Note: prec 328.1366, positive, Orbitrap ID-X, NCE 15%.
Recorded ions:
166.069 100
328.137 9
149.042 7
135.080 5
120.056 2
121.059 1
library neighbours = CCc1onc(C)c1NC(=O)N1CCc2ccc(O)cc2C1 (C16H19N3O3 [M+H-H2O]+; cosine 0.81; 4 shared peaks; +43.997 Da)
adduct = [M+H-H2O]+
formula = C19H23NO3S
rdbe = 9
smiles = CCOc1ccc(CC(=O)NCC(O)(c2cccs2)C2CC2)cc1
